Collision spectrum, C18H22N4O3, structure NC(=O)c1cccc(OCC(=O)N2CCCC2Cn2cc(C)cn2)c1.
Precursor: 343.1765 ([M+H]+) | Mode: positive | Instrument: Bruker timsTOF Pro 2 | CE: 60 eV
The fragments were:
68.0499 (85), 77.0387 (10), 79.0543 (9), 82.0653 (100), 83.0732 (66), 84.0808 (23), 95.0611 (14), 96.0815 (40), 97.0522 (5), 97.0892 (51), 105.0340 (9), 107.0495 (9), 124.0765 (14), 125.0841 (61), 174.0555 (6), 206.1289 (6)
